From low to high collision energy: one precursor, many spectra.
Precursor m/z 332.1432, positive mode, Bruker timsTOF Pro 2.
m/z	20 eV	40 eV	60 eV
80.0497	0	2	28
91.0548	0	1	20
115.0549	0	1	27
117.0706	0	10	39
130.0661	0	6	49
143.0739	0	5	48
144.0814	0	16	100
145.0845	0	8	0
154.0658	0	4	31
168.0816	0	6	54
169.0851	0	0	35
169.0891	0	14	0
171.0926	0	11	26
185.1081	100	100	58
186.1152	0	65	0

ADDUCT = [M+H]+
FRAGMENTS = 186.1152 C12H14N2+; 185.1081 C12H13N2+; 171.0926 C11H11N2+; 169.0891 C12H11N+; 168.0816 C12H10N+; 154.0658 C11H8N+; 91.0548 C7H7+; 80.0497 C5H6N+
FORMULA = C17H21N3O2S
SMILES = Cc1cc(C)n(-c2ccc(CS(=O)CC(=O)NC3CC3)cc2)n1
NAME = N-cyclopropyl-2-{[4-(3,5-dimethyl-1H-pyrazol-1-yl)phenyl]methanesulfinyl}acetamide
